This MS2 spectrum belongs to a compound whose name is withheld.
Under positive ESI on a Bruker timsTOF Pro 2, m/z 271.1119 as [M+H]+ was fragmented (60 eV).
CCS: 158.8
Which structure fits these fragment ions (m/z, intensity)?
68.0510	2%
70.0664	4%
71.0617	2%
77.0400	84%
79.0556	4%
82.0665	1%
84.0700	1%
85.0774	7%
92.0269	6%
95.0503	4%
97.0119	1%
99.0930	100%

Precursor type [M+H]+; M(neutral) = 271.1119 - 1.0073 = 270.1046 Da.
28 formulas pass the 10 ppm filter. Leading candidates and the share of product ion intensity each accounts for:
C7H13F3N6O2 -2.2 ppm, 100%
C12H18N2O3S +3.0 ppm, 100%
C10H15FN6S -6.2 ppm, 100%
C9H16F2N2O5 +7.0 ppm, 100%
C12H18N2O3S or C7H13F3N6O2? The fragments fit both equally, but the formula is C12H18N2O3S (+3.0 ppm, RDBE 5).
Peak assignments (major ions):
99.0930 C5H11N2+, loss of C7H8O3S
95.0503 C6H7O+, loss of C6H12N2O2S
92.0269 C6H4O+, loss of C6H15N2O2S
85.0774 C4H9N2+, loss of C8H10O3S
77.0400 C6H5+, loss of C6H14N2O3S; phenyl
Fragment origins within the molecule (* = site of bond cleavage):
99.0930 *N1CCCNCC1
95.0503 *Oc1ccccc1*
92.0269 *Oc1ccccc1*
77.0400 *c1ccccc1*
Structure: COc1ccccc1S(=O)(=O)N1CCCNCC1 (C12H18N2O3S).
